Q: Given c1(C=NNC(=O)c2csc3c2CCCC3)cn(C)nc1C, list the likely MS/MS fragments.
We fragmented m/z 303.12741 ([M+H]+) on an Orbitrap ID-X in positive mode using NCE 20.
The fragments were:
97.07586;0.036 "C5H9N2+"
122.07117;0.300 "C6H8N3+"
139.05716;0.139 "C8H11S+"
165.03683;0.420 "C9H9OS+"
165.07710;0.149 "C7H9N4O+"
303.12744;1.000 "C15H19N4OS+"
